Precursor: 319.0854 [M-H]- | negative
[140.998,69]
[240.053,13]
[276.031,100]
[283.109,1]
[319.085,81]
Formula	C16H17ClN2O3
Fragments	276.031 C13H9ClN2O3-, 240.053 C13H8N2O3-
Smiles	Cc1ccc(C(=O)Nc2ccc(OC(C)C)cc2Cl)c(=O)[nH]1
Instrument	Bruker timsTOF Pro 2
Collision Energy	stepped 20/40/60 eV
Ccs	190.9
